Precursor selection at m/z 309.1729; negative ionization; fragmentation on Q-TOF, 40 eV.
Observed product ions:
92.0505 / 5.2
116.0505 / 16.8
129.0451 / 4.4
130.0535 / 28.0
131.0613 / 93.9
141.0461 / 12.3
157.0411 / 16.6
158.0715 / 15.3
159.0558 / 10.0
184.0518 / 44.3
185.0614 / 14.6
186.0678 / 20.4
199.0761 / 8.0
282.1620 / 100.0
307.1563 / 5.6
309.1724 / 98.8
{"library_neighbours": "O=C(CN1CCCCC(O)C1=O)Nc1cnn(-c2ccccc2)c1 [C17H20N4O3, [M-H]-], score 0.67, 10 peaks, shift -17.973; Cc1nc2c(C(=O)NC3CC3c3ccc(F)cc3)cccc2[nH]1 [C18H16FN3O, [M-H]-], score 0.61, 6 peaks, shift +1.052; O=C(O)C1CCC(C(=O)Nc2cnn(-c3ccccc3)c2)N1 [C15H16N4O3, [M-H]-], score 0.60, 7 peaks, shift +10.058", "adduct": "[M-H]-", "formula": "C18H22N4O", "precursor_ion": "C18H21N4O-", "neutral_losses": "CHN (hydrogen cyanide) to 282.1620", "groups": "amide; secondary amine; benzene ring; pyrrolidine; pyrazole", "smiles": "O=C(Nc1cnn(-c2ccccc2)c1)C1CC2CCCCC2N1", "name": "N-(1-phenyl-1H-pyrazol-4-yl)-octahydro-1H-indole-2-carboxamide"}
